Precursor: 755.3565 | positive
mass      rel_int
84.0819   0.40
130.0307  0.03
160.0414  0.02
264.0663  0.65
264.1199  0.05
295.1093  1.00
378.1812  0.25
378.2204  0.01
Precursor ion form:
[2M+Na]+
Formula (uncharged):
C16H26N6O2S
Ion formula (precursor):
C32H52N12NaO4S2+
Q: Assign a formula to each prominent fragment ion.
84.0819 C5H10N+
Which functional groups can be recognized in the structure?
sulfonamide, pyrrolidine, pyrazole, pyrimidine
Suggested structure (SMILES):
CCCCS(=O)(=O)N1CCC(CNc2nc(C)nc3c2cnn3C)C1
Which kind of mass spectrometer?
Bruker timsTOF Pro 2
CE:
60 eV
Collision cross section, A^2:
281.0
